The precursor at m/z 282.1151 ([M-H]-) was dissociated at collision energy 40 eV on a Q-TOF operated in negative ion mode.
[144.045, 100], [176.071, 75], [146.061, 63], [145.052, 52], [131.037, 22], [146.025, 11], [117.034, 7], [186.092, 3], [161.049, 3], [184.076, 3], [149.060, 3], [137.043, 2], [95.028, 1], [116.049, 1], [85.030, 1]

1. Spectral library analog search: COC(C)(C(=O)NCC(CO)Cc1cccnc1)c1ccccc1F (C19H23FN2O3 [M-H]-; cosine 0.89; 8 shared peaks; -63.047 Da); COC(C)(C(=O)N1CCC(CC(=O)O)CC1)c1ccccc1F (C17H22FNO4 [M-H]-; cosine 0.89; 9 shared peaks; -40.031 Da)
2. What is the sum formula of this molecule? C14H18FNO4
3. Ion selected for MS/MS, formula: C14H17FNO4-
4. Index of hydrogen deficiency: 6
5. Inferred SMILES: COC(C)(C(=O)NC(C)CC(=O)O)c1ccccc1F
